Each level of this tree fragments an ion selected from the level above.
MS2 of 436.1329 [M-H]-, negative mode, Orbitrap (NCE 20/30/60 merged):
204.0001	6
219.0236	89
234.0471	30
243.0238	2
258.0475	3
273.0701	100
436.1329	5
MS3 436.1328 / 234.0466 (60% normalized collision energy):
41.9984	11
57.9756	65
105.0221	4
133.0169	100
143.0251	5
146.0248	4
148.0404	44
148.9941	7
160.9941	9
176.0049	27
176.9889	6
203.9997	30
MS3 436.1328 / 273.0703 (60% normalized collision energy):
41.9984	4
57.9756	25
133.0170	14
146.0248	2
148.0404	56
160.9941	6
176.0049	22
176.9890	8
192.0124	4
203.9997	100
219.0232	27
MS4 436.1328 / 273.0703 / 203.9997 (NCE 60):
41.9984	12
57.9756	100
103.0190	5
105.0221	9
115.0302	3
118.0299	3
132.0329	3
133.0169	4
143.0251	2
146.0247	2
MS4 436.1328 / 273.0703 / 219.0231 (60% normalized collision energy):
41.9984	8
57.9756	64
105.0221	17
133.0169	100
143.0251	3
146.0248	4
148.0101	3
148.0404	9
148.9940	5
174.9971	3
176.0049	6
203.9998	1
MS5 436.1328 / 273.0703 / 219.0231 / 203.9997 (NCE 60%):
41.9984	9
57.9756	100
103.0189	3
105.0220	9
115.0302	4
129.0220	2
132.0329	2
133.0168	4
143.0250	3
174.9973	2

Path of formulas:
C23H22N3O4S-, minus C9H9NO2 gives C14H13N2O2S-, minus C4H6 gives C10H7N2O2S-, minus CH3 gives C9H4N2O2S-
FORMULA	C23H23N3O4S
SMILES	CCOc1ccccc1NC(=O)Cc1csc2nc(-c3ccc(OC)c(OC)c3)cn12
NAME	2-[6-(3,4-DIMETHOXYPHENYL)IMIDAZO[2,1-B][1,3]THIAZOL-3-YL]-N-(2-ETHOXYPHENYL)ACETAMIDE
